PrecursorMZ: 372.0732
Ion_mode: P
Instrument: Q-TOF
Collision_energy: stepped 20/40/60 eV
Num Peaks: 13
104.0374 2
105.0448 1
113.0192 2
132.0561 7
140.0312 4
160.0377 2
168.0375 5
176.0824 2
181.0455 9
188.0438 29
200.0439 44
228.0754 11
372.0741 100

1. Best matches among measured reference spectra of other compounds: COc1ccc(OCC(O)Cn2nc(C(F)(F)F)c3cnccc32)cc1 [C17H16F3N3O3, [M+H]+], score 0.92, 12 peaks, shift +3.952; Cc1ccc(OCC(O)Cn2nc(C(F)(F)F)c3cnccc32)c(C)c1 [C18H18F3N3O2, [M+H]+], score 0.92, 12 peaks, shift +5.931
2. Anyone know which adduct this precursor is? [M+H]+
3. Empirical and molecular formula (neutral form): C16H13ClF3N3O2
4. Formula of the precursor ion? C16H14ClF3N3O2+
5. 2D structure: OC(COc1ccc(Cl)cc1)Cn1nc(C(F)(F)F)c2cnccc21
6. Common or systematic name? 1-(4-chlorophenoxy)-3-[3-(trifluoromethyl)-1H-pyrazolo[4,3-c]pyridin-1-yl]propan-2-ol
